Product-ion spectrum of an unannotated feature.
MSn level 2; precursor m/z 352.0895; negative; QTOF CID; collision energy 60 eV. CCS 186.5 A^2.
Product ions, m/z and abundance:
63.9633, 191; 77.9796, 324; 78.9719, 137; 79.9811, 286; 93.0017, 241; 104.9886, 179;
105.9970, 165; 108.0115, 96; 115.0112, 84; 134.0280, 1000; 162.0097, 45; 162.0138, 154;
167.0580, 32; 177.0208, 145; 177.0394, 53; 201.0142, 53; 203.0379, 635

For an [M-H]- ion, the uncharged species has mass 352.0895 + 1.0073 = 353.0968 Da.
99 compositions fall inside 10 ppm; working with C16H20ClN3O2S (+0.9 ppm; RDBE 8).
Product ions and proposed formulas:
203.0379 C11H8ClN2-, loss of C5H11NO2S
177.0208 C9H6ClN2-, loss of C7H13NO2S
134.0280 C4H8NO2S-, loss of C12H11ClN2
105.9970 C2H4NO2S-, loss of C14H15ClN2
104.9886 C2H3NO2S-, loss of C14H16ClN2
93.0017 C2H5O2S-, loss of C14H14ClN3
79.9811 H2NO2S-, loss of C16H17ClN2
77.9796 CH2O2S-, loss of C15H17ClN3
63.9633 O2S-, loss of C16H19ClN3
The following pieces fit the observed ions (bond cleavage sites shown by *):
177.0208 *N(*)c1ccnc2cc(Cl)ccc12
105.9970 *NS(=O)(=O)CC
93.0017 *S(=O)(=O)CC
79.9811 *NS(*)(=O)=O
Candidate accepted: CCS(=O)(=O)NC1CCN(c2ccnc3cc(Cl)ccc23)CC1, C16H20ClN3O2S.
